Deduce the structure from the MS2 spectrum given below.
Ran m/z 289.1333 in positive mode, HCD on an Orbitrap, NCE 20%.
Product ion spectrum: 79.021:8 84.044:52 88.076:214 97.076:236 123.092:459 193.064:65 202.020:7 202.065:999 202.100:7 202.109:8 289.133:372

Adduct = [M+H]+
Formula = C11H20N4O3S
Smiles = Cc1nn(C)cc1C(C)NS(=O)(=O)N1CCOCC1
